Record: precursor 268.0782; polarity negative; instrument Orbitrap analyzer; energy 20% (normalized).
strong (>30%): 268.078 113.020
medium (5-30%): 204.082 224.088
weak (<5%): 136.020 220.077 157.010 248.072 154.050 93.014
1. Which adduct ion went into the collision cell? [M-H]-
2. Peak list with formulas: 224.088 C12H12F2NO-, 204.082 C12H11FNO-, 136.020 C7H3FNO-, 113.020 C6H3F2-
3. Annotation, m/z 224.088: C12H12F2NO-
4. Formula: C13H13F2NO3
5. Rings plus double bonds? 7
6. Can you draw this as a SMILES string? O=C(NC1(C(=O)O)CCCC1)c1cc(F)ccc1F
